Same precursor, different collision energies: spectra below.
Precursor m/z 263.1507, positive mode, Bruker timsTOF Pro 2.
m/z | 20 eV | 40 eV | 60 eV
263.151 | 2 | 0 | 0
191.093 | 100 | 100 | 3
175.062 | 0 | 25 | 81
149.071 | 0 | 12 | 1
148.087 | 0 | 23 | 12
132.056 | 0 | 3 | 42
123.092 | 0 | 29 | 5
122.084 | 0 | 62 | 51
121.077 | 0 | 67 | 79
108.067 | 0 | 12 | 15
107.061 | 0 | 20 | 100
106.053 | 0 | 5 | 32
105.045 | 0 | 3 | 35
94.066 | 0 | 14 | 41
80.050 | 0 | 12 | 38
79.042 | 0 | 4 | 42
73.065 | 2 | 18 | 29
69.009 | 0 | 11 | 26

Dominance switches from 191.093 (C9H11N4O+) to 107.061 (C6H7N2+) across the collision energy range.
What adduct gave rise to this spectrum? [M+H]+
Composition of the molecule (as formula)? C13H18N4O2
Suggested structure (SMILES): COC(C)(C)c1noc(-c2cncc(N(C)C)c2)n1
Identify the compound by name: 5-[3-(2-methoxypropan-2-yl)-1,2,4-oxadiazol-5-yl]-N,N-dimethylpyridin-3-amine
